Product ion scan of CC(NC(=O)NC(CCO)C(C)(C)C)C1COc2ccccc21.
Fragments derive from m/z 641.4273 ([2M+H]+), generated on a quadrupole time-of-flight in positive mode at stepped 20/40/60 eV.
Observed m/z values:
132.1383	38	C7H18NO+
147.0801	30	C10H11O+
164.1070	19	C10H14NO+
291.1706	36	C16H23N2O3+
321.2173	100	C18H29N2O3+
CCS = 249.8
